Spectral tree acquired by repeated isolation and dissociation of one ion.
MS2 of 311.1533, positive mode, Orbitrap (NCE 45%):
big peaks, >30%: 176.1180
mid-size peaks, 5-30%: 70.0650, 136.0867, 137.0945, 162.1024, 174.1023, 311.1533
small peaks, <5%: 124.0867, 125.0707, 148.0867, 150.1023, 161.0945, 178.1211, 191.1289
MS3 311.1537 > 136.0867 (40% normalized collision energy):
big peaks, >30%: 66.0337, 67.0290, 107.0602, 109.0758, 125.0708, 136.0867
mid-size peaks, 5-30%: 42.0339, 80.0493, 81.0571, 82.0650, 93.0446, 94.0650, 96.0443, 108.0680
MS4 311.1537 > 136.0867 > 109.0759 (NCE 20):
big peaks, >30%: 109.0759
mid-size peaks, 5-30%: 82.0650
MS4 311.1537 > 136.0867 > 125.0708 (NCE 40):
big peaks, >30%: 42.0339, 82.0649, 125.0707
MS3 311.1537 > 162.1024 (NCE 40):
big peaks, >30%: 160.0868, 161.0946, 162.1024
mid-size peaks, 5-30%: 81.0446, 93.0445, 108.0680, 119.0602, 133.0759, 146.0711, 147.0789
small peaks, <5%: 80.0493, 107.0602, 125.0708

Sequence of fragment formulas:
C14H23N4O2S+ -(C7H13NO2S)-> C7H10N3+ -(CHN)-> C6H9N2+
C14H23N4O2S+ -(C5H11NO2S)-> C9H12N3+
1. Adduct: [M+H]+
2. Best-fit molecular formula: C14H22N4O2S
3. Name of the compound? N-[1-(4,6-dimethylpyrimidin-2-yl)pyrrolidin-3-yl]-N-methylcyclopropanesulfonamide
4. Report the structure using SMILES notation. O=S(=O)(C1CC1)N(C)C1CCN(c2nc(C)cc(C)n2)C1
